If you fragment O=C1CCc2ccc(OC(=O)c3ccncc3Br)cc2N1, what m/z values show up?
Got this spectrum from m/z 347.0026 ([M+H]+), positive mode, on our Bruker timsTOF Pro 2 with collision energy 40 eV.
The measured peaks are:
78.034:105[C5H4N+] 155.945:120[C5H3BrN+] 156.953:999[C5H4BrN+] 183.939:184[C6H3BrNO+] 239.082:578[C14H11N2O2+]
CCS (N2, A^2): 181.1
